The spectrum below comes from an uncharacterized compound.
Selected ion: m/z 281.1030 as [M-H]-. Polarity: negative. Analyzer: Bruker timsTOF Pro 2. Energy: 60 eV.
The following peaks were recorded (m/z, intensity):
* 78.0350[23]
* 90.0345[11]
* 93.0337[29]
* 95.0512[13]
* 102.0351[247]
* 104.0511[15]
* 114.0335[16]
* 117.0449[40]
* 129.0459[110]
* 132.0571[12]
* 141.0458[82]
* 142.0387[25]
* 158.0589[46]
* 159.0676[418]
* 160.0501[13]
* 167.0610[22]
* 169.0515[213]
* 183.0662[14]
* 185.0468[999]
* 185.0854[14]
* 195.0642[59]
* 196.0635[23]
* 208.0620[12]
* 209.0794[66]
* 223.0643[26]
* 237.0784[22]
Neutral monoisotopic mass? 282.1117
Can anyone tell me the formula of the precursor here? C15H13N4O2-
Fragment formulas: 185.0468 C9H5N4O-; 159.0676 C8H7N4-; 102.0351 C7H4N-
Which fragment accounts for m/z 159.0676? C8H7N4-
Product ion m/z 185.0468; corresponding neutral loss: C6H8O
What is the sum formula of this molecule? C15H14N4O2
Sum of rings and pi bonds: 11
Which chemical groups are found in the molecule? amide; pyridine; furan; pyrazole
Annotated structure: Cc1cc(C(=O)Nc2cc(-c3cccnc3)n[nH]2)c(C)o1
